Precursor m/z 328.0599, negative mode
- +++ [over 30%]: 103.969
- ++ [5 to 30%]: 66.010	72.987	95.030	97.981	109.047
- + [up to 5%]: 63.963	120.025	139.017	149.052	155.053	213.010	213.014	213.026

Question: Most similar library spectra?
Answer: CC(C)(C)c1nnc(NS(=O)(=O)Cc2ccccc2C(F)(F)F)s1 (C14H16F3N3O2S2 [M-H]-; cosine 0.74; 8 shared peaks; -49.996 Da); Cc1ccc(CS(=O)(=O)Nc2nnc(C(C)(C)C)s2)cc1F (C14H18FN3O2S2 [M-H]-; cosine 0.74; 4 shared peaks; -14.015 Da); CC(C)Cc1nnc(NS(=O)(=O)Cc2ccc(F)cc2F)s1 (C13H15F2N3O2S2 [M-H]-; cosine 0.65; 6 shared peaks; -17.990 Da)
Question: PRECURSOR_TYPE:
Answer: [M-H]-
Question: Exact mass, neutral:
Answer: 329.0668
Question: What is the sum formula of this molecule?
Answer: C13H16FN3O2S2
Question: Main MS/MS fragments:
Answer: 109.047 C7H6F-; 97.981 C2N3S-; 95.030 C6H4F-
Question: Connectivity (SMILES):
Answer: CC(C)(C)c1nnc(NS(=O)(=O)Cc2cccc(F)c2)s1
Question: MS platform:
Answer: Bruker timsTOF Pro 2
Question: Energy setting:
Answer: 60 eV
Question: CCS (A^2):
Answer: 172.7
